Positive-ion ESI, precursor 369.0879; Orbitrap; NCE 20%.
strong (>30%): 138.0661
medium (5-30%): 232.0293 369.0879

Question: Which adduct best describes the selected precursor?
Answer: [M+H]+
Question: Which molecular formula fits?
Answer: C16H18Cl2N4O2
Question: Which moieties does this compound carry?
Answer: urea; benzene ring; morpholine; pyrazole; aryl chloride
Question: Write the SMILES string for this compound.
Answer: Cc1cc(NC(=O)N2CCOC(c3ccc(Cl)c(Cl)c3)C2)n(C)n1
